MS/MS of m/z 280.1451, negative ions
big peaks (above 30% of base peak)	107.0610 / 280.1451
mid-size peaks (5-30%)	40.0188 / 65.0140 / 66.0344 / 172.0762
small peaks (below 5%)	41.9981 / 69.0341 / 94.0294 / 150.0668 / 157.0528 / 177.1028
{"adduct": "[M-H]-", "formula": "C17H19N3O", "diagnostic_ions": "41.9981 = cyanate", "smiles": "O=C(NC(c1ccccc1)C1CC1)c1cc(C2CC2)[nH]n1", "instrument": "Orbitrap ID-X", "collision_energy": "NCE 30"}
